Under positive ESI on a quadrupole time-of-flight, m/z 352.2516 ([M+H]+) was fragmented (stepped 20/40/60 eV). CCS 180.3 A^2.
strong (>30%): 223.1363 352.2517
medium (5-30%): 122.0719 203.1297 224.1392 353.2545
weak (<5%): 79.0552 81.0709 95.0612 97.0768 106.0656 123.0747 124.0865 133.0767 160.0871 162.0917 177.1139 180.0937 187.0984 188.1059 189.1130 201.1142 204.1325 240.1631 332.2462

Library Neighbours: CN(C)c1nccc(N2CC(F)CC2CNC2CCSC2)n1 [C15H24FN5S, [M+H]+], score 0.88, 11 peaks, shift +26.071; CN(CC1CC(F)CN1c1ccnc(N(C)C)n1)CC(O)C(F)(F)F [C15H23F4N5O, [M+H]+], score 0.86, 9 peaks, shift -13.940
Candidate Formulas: C20H34ClN3 (+0.6 ppm), C18H30FN5O (+2.5 ppm), C18H33N5S (-3.8 ppm), C21H29N5 (+5.8 ppm); 15 CHNOPSFCl formulas within 10 ppm
Formula: C18H30FN5O
Fragments: 223.1363 C11H16FN4+; 177.1139 C9H13N4+; 81.0709 C6H9+
Groups: methoxy; secondary amine; pyrrolidine; pyrimidine
Smiles: COC1CCC(NCC2CC(F)CN2c2ccnc(N(C)C)n2)CC1
Name: 4-[(2S,4S)-4-fluoro-2-{[(4-methoxycyclohexyl)amino]methyl}pyrrolidin-1-yl]-N,N-dimethylpyrimidin-2-amine
